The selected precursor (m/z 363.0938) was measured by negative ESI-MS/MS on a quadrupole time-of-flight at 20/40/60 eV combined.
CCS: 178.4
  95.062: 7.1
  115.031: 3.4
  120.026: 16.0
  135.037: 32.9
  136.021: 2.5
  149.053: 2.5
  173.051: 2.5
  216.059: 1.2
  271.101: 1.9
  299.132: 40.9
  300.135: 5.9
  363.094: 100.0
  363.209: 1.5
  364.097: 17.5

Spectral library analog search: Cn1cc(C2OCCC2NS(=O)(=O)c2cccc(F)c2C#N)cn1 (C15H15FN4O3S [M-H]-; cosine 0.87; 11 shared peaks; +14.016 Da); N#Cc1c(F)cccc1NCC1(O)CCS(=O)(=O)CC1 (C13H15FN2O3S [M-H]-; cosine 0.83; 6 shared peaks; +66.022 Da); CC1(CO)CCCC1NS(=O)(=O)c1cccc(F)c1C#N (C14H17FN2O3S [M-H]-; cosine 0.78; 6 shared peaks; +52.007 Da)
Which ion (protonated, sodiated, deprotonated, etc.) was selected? [M-H]-
Mass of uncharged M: 364.1005
What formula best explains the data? C16H17FN4O3S
Top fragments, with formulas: 120.026 C7H3FN-; 95.062 C5H7N2-
Single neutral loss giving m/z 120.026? C9H13N3O3S
Functional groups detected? nitrile; sulfonamide; benzene ring; pyrazole; aryl fluoride
SMILES: CCn1cc(C2OCCC2NS(=O)(=O)c2cccc(F)c2C#N)cn1
